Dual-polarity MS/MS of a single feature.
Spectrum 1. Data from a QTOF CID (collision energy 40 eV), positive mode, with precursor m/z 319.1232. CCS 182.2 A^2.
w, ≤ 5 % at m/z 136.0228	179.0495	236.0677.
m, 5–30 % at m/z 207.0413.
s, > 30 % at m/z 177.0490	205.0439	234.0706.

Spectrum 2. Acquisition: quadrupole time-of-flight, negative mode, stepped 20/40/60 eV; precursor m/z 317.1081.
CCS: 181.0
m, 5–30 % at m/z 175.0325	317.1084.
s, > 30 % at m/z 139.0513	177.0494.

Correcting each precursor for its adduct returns 318.1159 from 319.1232 as [M+H]+, 318.1154 from 317.1081 as [M-H]-.
Question: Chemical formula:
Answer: C15H18N4O2S
Question: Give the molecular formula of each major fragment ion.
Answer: from the [M+H]+ precursor, 234.0706 C11H12N3OS+, 205.0439 C10H9N2OS+, 177.0490 C9H9N2S+
Question: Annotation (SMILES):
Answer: Cc1nc(C)c2c(C)c(C(=O)NCC(=O)NC3CC3)sc2n1
